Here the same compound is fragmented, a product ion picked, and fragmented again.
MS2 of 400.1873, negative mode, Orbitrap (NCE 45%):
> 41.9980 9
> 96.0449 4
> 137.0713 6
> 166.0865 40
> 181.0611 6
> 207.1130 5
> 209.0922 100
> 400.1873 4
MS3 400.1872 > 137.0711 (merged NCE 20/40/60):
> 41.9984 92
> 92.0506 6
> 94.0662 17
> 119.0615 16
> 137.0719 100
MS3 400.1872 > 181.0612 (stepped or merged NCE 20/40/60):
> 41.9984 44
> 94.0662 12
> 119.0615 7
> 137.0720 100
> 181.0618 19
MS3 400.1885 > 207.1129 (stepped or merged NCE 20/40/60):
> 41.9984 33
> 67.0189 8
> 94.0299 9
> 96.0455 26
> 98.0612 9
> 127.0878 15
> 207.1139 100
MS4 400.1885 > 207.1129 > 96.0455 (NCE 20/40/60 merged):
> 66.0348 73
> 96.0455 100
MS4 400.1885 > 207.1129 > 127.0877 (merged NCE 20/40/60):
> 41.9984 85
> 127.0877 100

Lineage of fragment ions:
C21H26N3O5- -(C14H17NO4)-> C7H9N2O-
C21H26N3O5- -(C13H17NO2)-> C8H9N2O3-
C21H26N3O5- -(C10H11NO3)-> C11H15N2O2- -(C6H9NO)-> C5H6NO-
C21H26N3O5- -(C10H11NO3)-> C11H15N2O2- -(C5H4O)-> C6H11N2O-
adduct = [M-H]-
formula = C21H27N3O5
name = ETHYL 5-(3-{[(FURAN-2-YL)METHYL]CARBAMOYL}PIPERIDINE-1-CARBONYL)-2,4-DIMETHYL-1H-PYRROLE-3-CARBOXYLATE
smiles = CCOC(=O)c1c(C)[nH]c(C(=O)N2CCCC(C(=O)NCc3ccco3)C2)c1C
